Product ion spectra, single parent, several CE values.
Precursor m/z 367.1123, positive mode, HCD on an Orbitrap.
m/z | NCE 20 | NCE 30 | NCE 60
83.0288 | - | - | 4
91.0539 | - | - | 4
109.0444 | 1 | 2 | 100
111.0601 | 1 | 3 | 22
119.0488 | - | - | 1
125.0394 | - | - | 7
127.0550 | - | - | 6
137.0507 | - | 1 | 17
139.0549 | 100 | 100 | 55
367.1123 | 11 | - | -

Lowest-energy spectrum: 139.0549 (C8H8FO+) on top. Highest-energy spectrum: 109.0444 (C7H6F+) on top.
Which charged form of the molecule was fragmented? [M+H]+
Fragment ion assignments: 139.0549 C8H8FO+; 111.0601 C7H8F+; 109.0444 C7H6F+
Empirical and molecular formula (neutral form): C17H19FN2O4S
Best-matching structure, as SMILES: COc1ccc(Cn2cccc(S(=O)(=O)N3CCCC3)c2=O)cc1F
Compound: 1-[(3-FLUORO-4-METHOXYPHENYL)METHYL]-3-(PYRROLIDINE-1-SULFONYL)-1,2-DIHYDROPYRIDIN-2-ONE
